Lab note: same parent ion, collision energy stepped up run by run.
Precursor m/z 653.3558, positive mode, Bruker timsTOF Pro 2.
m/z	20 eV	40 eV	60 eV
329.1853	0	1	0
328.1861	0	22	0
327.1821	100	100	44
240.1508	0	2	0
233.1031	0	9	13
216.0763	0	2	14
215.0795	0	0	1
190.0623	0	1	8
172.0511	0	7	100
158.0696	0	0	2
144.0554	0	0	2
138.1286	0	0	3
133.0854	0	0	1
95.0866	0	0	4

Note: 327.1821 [C18H23N4O2+] is the top peak at low CE, replaced by 172.0511 [C9H6N3O+] once the energy is high.
Adduct: [2M+H]+
Formula: C18H22N4O2
Smiles: O=C(c1cccc(-c2ncn[nH]2)c1)N1CCOC2(CCCCC2)C1
